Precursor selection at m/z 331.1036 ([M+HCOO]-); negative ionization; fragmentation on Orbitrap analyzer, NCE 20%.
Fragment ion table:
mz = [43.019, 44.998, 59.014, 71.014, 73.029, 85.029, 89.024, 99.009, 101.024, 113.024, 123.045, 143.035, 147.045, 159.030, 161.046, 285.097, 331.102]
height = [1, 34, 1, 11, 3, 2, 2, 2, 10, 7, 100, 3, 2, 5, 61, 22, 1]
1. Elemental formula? C13H18O7
2. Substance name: Orcinol glucoside
3. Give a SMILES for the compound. O(c1cc(C)cc(O)c1)C1OC(CO)C(O)C(O)C1O
